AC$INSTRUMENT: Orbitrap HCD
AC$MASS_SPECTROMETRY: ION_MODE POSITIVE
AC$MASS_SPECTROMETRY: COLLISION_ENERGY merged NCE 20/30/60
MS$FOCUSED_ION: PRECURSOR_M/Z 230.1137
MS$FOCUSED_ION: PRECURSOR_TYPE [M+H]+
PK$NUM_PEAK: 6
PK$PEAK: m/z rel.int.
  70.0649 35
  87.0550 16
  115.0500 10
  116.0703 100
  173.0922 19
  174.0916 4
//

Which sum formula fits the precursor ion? C9H16N3O4+. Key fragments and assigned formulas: 173.0922 C7H13N2O3+; 116.0703 C5H10NO2+; 70.0649 C4H8N+. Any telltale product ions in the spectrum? 70.0649 = pyrrolinium (proline/pyrrolidine immonium). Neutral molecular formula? C9H15N3O4. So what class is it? Amino acids, peptides, and analogues. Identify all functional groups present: carboxylic acid, amide, primary amine, pyrrolidine. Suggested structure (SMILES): NCC(=O)NCC(=O)N1CCCC1C(=O)O. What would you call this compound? H-Gly-Gly-Pro-OH.
